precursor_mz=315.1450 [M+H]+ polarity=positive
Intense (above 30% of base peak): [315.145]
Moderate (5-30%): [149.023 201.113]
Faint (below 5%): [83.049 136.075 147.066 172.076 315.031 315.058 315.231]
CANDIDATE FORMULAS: C16H18N4O3 (-0.5 ppm), C12H22F3N2O2P (+2.0 ppm), C13H19FN4O4 (-4.2 ppm); 21 CHNOPSFCl formulas within 5 ppm
FORMULA: C16H18N4O3
PRECURSOR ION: C16H19N4O3+
FRAGMENTS: 149.023 C8H5O3+
SMILES: CC(C)c1nnc2n1CCN(C(=O)c1ccc3c(c1)OCO3)C2
NAME: 7-(2H-1,3-BENZODIOXOLE-5-CARBONYL)-3-(PROPAN-2-YL)-5H,6H,7H,8H-[1,2,4]TRIAZOLO[4,3-A]PYRAZINE
INSTRUMENT: Orbitrap ID-X
COLLISION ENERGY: 20% (normalized)
